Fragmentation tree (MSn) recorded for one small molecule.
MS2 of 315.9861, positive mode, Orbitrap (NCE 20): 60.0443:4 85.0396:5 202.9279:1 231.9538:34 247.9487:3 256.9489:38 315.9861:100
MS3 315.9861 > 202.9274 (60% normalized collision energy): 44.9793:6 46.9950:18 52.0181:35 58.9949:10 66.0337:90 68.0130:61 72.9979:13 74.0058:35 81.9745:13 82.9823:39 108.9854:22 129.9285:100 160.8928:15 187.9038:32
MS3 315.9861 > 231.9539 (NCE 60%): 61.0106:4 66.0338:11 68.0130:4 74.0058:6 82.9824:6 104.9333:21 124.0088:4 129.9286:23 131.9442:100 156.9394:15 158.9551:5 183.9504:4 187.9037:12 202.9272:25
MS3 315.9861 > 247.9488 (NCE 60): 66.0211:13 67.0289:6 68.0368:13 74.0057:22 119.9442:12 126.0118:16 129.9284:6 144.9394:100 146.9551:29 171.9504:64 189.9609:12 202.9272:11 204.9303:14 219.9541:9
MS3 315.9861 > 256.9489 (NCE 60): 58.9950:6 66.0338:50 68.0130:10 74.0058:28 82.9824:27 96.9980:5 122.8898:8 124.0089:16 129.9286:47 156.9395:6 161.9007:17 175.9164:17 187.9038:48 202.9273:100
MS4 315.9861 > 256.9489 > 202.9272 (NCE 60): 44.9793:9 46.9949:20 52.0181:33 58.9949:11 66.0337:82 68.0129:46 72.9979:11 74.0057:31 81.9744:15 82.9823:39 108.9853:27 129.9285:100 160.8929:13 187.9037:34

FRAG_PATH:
C9H11BrN5OS+ -(C4H7N3O)-> C5H4BrN2S+
C9H11BrN5OS+ -(C3H4N2O)-> C6H7BrN3S+
adduct	[M+H]+
formula	C9H10BrN5OS
smiles	CSc1ncc(Br)c(NCc2nnc(C)o2)n1
